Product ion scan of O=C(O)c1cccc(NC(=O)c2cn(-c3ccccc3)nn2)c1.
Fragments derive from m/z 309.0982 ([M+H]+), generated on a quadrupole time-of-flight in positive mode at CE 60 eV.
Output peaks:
* 77.039 -> 80 C6H5+;
* 89.039 -> 83 C7H5+;
* 90.035 -> 6 C6H4N+;
* 90.047 -> 42;
* 91.054 -> 28;
* 92.050 -> 10 C6H6N+;
* 104.050 -> 38 C7H6N+;
* 105.034 -> 8 C7H5O+;
* 106.066 -> 13 C7H8N+;
* 116.050 -> 84;
* 117.058 -> 100;
* 131.061 -> 10;
* 132.046 -> 24 C8H6NO+;
* 144.046 -> 35;
* 180.082 -> 7;
* 190.066 -> 15;
* 205.078 -> 12;
* 206.086 -> 12;
* 207.093 -> 7;
* 216.070 -> 5
